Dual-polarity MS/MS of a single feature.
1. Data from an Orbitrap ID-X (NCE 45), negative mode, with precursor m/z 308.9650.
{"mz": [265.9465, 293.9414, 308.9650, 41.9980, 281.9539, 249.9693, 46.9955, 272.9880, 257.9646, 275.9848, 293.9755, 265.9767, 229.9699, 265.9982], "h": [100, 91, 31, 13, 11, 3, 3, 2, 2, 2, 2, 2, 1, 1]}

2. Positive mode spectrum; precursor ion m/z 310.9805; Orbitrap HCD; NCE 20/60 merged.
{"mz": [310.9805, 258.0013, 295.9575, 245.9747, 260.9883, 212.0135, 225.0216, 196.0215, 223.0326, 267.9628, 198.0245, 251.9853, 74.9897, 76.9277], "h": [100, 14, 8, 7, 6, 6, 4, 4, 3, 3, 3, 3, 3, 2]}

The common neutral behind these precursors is 309.9723 from 308.9650 as [M-H]-; 309.9732 from 310.9805 as [M+H]+.
1. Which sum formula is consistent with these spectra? C13H8Cl2N2OS
2. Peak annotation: from the [M-H]- precursor, 293.9414 C12H4Cl2N2OS-, 281.9539 C12H6Cl2NOS-, 265.9465 C11H4Cl2N2S-, 41.9980 CNO-
3. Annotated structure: CSc1cc(-c2ccc(Cl)cc2Cl)[nH]c(=O)c1C#N
